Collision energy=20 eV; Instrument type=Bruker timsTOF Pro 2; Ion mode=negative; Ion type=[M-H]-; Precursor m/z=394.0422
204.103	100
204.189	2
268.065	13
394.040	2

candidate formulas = C17H17NO6S2 (-0.6 ppm), C15H9ClF3N7O (-3.7 ppm), C14H11F5N3O3P (+9.3 ppm); 194 CHNOPSFCl formulas within 10 ppm
formula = C17H17NO6S2
smiles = c12ccc(C(=O)OCC)cc1CCCN2S(=O)(=O)c1cc(C(=O)O)cs1
